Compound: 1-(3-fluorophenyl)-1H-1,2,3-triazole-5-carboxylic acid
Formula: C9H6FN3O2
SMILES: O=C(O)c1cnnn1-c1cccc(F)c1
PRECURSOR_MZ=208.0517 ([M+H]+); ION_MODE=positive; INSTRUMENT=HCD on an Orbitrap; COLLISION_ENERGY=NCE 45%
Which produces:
208.0513 <19> [C9H7FN3O2+] 180.0208 <6> 164.0616 <18> [C8H7FN3+] 162.0346 <6> 135.0475 <21> 135.0348 <6> 134.0397 <19> 123.0349 <50> 122.0397 <12> 113.0394 <71> 110.0398 <10> 109.0445 <100> [C7H6F+] 107.0289 <9> 97.0444 <6> [C6H6F+] 96.0366 <75> [C6H5F+] 95.0289 <13> [C6H4F+] 89.0382 <9> 83.0288 <16> 75.0226 <13> [C6H3+] 69.0080 <15>
